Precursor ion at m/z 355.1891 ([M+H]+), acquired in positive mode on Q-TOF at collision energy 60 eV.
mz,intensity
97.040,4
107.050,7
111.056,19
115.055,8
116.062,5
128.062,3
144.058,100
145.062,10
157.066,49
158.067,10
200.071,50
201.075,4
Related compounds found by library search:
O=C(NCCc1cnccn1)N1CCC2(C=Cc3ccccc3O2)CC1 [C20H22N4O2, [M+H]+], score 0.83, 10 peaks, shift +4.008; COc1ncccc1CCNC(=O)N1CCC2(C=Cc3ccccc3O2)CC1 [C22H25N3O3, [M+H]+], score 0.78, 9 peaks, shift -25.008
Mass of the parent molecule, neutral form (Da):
354.1804
Determine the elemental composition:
C18H22N6O2
Major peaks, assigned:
200.071 C12H10NO2+, 157.066 C11H9O+, 116.062 C9H8+, 115.055 C9H7+, 111.056 C5H7N2O+, 107.050 C7H7O+, 97.040 C4H5N2O+
What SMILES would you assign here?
C1CC2(C=Cc3ccccc3O2)CCN1C(=O)NCCc1nnnn1C
